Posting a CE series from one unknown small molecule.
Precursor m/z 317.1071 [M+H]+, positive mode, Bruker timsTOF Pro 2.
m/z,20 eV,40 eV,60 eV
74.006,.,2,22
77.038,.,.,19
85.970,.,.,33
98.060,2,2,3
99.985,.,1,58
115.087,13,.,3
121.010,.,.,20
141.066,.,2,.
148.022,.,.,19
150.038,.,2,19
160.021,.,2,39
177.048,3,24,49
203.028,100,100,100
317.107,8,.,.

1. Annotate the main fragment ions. 203.028 C10H7N2OS+, 177.048 C9H9N2S+, 160.021 C9H6NS+, 115.087 C5H11N2O+, 77.038 C6H5+
2. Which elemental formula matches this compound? C15H16N4O2S
3. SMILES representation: O=C1CCC(NC(=O)Nc2cc(-c3ccccc3)ns2)CN1
